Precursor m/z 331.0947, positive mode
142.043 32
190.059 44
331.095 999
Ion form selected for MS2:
[M+H]+
Formula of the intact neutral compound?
C12H13F3N6S
Annotation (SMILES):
Cc1nnc(N2CCN(c3nccc(C(F)(F)F)n3)CC2)s1
MS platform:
Orbitrap ID-X
Collision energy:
NCE 20
